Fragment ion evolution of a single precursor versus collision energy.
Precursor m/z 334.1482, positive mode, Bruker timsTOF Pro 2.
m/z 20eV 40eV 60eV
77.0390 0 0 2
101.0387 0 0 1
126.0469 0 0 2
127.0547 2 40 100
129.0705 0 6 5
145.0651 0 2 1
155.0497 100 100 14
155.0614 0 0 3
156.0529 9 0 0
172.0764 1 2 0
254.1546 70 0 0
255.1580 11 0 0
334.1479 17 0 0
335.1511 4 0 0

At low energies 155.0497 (C11H7O+) dominates the spectrum; 127.0547 (C10H7+) does so at high energies.
{"adduct": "[M+H]+", "formula": "C18H23NO3S", "name": "N-(2-ethyl-2-methanesulfonylbutyl)naphthalene-2-carboxamide", "smiles": "CCC(CC)(CNC(=O)c1ccc2ccccc2c1)S(C)(=O)=O"}
